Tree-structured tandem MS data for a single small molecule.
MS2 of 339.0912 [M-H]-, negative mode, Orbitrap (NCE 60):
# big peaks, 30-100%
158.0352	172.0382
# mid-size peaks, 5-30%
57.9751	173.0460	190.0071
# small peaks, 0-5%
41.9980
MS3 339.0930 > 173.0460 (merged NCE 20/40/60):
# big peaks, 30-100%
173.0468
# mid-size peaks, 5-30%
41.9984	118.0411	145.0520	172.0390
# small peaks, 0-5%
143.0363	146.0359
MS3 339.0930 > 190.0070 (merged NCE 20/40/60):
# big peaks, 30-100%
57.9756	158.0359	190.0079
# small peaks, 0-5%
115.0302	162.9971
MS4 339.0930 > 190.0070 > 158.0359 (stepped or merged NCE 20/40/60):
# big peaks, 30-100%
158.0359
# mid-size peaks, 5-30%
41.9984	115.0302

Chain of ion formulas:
C17H15N4O2S- -(C9H11NO)-> C8H4N3OS- -(S)-> C8H4N3O-
FORMULA: C17H16N4O2S
SMILES: CCc1ccc(C(=O)NC(=S)Nc2ccc3[nH]c(=O)[nH]c3c2)cc1
